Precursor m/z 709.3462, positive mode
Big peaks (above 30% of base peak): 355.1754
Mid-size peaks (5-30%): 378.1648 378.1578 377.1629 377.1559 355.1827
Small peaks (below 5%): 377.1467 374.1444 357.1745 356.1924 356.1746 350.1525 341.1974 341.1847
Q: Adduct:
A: [2M+H]+
Q: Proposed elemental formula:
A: C19H22N4O3
Q: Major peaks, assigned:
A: 355.1754 C19H23N4O3+
Q: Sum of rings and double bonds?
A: 11
Q: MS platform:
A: Bruker timsTOF Pro 2
Q: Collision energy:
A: 20 eV
Q: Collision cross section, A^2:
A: 248.8
